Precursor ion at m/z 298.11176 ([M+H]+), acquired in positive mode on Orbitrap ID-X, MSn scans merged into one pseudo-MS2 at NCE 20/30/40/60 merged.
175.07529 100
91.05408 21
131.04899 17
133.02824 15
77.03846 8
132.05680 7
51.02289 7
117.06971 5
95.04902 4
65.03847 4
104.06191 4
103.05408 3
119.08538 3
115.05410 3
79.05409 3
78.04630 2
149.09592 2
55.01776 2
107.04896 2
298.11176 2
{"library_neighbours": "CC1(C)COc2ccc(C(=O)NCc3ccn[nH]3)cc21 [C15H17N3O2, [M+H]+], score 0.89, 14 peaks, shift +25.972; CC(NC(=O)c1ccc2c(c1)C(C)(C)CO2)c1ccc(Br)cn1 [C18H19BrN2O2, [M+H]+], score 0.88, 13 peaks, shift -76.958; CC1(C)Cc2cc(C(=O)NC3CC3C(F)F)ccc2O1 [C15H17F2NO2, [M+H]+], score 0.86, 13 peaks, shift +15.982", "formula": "C14H19NO4S", "diagnostic_ions": "77.03846 = phenyl", "smiles": "CC(C)S(=O)(=O)NC(=O)c1ccc2c(c1)C(C)(C)CO2"}
